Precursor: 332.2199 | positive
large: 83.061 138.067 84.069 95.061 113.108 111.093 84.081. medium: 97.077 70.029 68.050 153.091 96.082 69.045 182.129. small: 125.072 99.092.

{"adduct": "[M+H]+", "neutral_mass": "331.2121", "formula": "C16H25N7O", "precursor_ion": "C16H26N7O+", "fragments": "138.067 C6H8N3O+; 84.069 C4H8N2+; 83.061 C4H7N2+", "smiles": "CCN1CCN(C(=O)NCCn2cccn2)CC1c1nccn1C", "instrument": "Bruker timsTOF Pro 2", "collision_energy": "60 eV", "ccs": "173.7"}
